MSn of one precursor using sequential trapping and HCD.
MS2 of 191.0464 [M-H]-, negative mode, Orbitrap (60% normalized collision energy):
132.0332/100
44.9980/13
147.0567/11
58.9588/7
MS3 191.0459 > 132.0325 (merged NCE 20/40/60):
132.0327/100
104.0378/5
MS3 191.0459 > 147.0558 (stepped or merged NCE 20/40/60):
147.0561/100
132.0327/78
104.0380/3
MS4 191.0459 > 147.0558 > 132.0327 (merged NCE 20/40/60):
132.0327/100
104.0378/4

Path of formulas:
C9H7N2O3- -(C2H3O2)-> C7H4N2O-
C9H7N2O3- -(CO2)-> C8H7N2O- -(CH3)-> C7H4N2O-
1. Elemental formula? C9H8N2O3
2. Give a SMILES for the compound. Cn1c(=O)[nH]c2ccc(C(=O)O)cc21
